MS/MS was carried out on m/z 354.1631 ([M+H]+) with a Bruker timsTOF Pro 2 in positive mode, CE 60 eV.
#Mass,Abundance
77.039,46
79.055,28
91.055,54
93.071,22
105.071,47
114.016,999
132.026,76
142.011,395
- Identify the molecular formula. C17H21F2N3O3
- 2D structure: NC(=O)C1CCOC1CC1CCN(C(=O)c2ncc(F)cc2F)CC1
- So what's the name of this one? (2R,3R)-2-{[1-(3,5-difluoropyridine-2-carbonyl)piperidin-4-yl]methyl}oxolane-3-carboxamide
